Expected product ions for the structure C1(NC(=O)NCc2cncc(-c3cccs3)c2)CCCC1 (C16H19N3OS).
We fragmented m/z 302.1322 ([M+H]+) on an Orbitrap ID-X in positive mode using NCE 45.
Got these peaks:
>30%	217.043 [C11H9N2OS+]
5-30%	62.019 174.037 [C10H8NS+] 191.064 [C10H11N2S+]
<5%	302.133 [C16H20N3OS+]
